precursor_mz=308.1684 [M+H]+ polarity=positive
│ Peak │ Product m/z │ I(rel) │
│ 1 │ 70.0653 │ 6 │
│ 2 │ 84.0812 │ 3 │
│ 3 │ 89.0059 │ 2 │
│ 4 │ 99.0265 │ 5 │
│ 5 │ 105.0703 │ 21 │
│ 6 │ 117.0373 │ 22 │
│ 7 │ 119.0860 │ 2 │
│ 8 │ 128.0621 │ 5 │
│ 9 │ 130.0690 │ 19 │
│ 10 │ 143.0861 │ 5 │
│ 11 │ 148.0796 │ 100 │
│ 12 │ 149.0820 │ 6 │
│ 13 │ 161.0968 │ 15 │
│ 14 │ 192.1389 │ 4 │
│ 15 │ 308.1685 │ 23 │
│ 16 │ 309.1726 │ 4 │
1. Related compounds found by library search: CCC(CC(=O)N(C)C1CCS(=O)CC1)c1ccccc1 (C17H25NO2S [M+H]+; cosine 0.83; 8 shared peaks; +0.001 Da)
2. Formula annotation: C17H25NO2S
3. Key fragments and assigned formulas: 161.0968 C11H13O+; 148.0796 C6H14NOS+; 143.0861 C11H11+; 130.0690 C6H12NS+; 117.0373 C5H9OS+; 105.0703 C8H9+; 99.0265 C5H7S+; 70.0653 C4H8N+
4. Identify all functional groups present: amide; benzene ring
5. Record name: N-methyl-4-(4-methylphenyl)-N-(1-oxo-1lambda4-thian-4-yl)butanamide
6. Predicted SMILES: Cc1ccc(CCCC(=O)N(C)C2CCS(=O)CC2)cc1
7. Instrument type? Bruker timsTOF Pro 2
8. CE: stepped 20/40/60 eV
9. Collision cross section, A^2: 168.7
